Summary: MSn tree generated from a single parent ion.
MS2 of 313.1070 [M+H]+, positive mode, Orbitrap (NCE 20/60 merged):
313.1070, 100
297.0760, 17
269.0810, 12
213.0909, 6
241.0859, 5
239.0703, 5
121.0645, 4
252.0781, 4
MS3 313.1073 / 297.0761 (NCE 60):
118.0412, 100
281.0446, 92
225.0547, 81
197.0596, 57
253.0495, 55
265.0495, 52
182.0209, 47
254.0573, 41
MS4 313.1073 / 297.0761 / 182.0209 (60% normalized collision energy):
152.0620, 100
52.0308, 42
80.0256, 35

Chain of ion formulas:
C18H17O5+, minus CH4 gives C17H13O5+
1. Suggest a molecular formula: C18H16O5
2. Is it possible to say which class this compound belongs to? Phenylpropanoids and polyketides > Isoflavonoids
3. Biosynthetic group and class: Shikimates and Phenylpropanoids; Isoflavonoids
4. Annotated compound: 4',6,7-Trimethoxyisoflavone
5. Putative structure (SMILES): COc1ccc(-c2coc3cc(OC)c(OC)cc3c2=O)cc1
6. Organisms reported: Myroxylon peruiferum
